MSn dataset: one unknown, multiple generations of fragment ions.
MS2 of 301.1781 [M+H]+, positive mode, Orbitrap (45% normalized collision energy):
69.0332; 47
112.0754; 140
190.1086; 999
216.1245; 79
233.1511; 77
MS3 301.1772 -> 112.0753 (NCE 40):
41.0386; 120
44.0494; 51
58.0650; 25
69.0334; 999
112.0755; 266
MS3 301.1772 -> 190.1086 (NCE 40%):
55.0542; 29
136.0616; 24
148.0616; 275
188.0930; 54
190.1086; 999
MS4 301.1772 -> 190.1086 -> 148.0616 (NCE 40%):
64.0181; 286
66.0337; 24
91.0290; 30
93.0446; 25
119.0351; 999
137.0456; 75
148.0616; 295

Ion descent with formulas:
C15H21N6O+ -(C9H11N5)-> C6H10NO+
C15H21N6O+ -(C6H9NO)-> C9H12N5+ -(C3H6)-> C6H6N5+
Anyone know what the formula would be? C15H20N6O
Give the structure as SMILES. O=C(NCCn1ncc2c(N3CCCC3)ncnc21)C1CC1
